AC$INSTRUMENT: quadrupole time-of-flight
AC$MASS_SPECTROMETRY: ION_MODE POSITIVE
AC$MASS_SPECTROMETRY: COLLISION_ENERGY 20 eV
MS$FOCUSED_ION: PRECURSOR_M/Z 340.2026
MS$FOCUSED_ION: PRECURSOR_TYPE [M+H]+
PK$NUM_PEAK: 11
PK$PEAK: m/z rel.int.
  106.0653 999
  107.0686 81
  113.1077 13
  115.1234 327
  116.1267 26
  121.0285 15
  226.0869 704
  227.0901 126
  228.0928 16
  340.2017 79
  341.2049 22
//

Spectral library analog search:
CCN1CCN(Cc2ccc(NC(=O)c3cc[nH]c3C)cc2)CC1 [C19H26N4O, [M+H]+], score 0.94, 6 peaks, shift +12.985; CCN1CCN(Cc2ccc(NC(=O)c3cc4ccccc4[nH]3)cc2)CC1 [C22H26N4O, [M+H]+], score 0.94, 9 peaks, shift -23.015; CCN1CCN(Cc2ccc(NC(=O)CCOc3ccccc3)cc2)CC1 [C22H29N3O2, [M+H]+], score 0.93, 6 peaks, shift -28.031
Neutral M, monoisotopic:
339.1947
Possible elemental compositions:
C20H25N3O2 (+1.9 ppm), C17H29ClF3N (+3.7 ppm), C17H26F5N (-9.5 ppm); 29 CHNOPSFCl formulas within 10 ppm
Neutral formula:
C20H25N3O2
Fragment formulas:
226.0869 C14H12NO2+; 115.1234 C6H15N2+; 106.0653 C7H8N+
Name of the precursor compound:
N-{4-[(4-ethylpiperazin-1-yl)methyl]phenyl}-2-hydroxybenzamide
Tentative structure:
CCN1CCN(Cc2ccc(NC(=O)c3ccccc3O)cc2)CC1
